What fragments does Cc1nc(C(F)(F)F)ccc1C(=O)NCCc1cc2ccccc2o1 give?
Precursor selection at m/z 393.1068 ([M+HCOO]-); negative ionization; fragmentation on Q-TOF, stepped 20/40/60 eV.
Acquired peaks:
strong (>30%): 131.050 [C9H7O-] 160.037 [C7H5F3N-] 347.102 [C18H14F3N2O2-]
medium (5-30%): 130.042 [C9H6O-] 203.042 348.099
CCS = 191.8
